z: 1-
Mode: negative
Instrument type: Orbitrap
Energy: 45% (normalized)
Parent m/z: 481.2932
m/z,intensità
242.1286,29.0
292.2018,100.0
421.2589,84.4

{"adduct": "[M-H]-", "neutral_mass": "482.3005", "candidate_formulas": "C26H38N6O3 (-0.1 ppm), C18H42N8O5S (+1.2 ppm), C25H51ClO2S2 (-3.0 ppm), C25H42F4O4 (-3.0 ppm), C16H39ClF4N10 (+4.3 ppm); 51 CHNOPSFCl formulas within 5 ppm", "formula": "C26H38N6O3", "class": "Organic acids and derivatives > Carboxylic acids and derivatives > Amino acids, peptides, and analogues", "groups": "amide, guanidine, benzene ring", "smiles": "N(C(=O)C12CC3CC(CC(C3)C1)C2)C(CCCN=C(N)N)C(=O)NC(Cc1ccccc1)C(N)=O"}
